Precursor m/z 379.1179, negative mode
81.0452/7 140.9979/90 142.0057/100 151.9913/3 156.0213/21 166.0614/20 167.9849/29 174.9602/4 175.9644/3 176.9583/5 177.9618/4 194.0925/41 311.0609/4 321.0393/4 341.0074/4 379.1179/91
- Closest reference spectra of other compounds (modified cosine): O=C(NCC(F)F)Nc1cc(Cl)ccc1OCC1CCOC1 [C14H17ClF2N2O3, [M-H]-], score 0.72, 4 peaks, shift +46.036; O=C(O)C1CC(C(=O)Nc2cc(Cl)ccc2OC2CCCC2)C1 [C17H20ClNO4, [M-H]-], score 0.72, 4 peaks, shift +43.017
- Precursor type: [M-H]-
- Candidate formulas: C17H21ClN4O4 (+0.1 ppm), C12H18F2N6O6 (-1.1 ppm), C11H13F5N10 (+1.8 ppm), C10H18ClF5N8 (-3.0 ppm), C15H25F5OS2 (-4.0 ppm); 70 CHNOPSFCl formulas within 5 ppm
- Assigned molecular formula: C17H21ClN4O4
- Connectivity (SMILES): COc1ccc(Cl)cc1NC(=O)CN1CCC2(CC1)NC(=O)N(C)C2=O
- Instrument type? Orbitrap ID-X
- CE: merged NCE 20/45/60
